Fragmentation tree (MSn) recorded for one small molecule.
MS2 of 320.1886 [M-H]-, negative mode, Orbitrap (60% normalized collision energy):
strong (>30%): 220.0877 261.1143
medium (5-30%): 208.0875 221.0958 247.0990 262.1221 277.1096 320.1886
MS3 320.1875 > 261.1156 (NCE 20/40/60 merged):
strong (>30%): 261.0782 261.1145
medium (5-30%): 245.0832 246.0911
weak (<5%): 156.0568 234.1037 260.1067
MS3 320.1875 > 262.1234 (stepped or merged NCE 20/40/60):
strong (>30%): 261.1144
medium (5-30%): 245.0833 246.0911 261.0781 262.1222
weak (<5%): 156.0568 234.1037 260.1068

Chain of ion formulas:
C19H22N5- -(C3H9N)-> C16H13N4-
C19H22N5- -(C3H8N)-> C16H14N4-
Neutral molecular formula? C19H23N5. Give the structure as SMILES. CC(C)c1cc(NCCN(C)C)n2c(nc3ccccc32)c1C#N.
